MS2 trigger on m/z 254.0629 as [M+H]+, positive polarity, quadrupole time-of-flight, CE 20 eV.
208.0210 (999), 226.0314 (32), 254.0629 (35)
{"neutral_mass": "253.0550", "candidate_formulas": "C12H9F2NO3 (+2.3 ppm), C8H16NO4PS (+7.3 ppm), C7H12FN3O4S (+9.4 ppm); 19 CHNOPSFCl formulas within 10 ppm", "formula": "C12H9F2NO3", "fragments": "226.0314 C10H6F2NO3+; 208.0210 C10H4F2NO2+", "groups": "ester; benzene ring; pyridine; aryl fluoride", "smiles": "c1(C(=O)OCC)cnc2c(F)c(F)ccc2c1O"}
